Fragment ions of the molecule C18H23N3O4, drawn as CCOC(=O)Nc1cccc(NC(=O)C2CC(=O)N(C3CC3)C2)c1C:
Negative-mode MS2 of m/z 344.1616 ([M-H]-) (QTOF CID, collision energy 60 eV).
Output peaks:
104.050: 0.032
110.061: 0.036
131.036: 0.039
138.056: 0.066
147.056: 1.000
159.058: 0.045
183.055: 0.115
186.055: 0.071
191.083: 0.055
197.071: 0.028
199.052: 0.062
201.067: 0.057
CCS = 194.6
